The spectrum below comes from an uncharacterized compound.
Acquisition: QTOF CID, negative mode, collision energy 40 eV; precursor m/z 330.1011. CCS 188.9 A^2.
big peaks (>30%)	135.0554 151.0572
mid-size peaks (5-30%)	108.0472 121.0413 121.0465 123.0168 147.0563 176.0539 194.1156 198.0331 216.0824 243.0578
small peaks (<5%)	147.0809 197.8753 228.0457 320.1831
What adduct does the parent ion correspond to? [M-H]-. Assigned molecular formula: C15H14FN5O3. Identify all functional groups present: amide; benzene ring; furan; aryl fluoride. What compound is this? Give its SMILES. Cc1c(CNC(=O)c2cn(CC(N)=O)nn2)oc2ccc(F)cc12.
